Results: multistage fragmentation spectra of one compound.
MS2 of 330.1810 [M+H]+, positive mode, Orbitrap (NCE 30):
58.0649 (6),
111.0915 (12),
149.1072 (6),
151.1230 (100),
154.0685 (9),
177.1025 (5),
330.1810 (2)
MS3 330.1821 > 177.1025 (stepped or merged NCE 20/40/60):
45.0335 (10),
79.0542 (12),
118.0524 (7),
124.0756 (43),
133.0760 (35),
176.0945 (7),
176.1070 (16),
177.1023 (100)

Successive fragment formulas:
C18H24N3O3+ -(C8H11NO2)-> C10H13N2O+
Q: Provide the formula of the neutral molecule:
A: C18H23N3O3
Q: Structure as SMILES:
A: N(C(=O)Cc1cccc(C(=O)O)c1)C(CC)c1c(C)nn(C)c1C
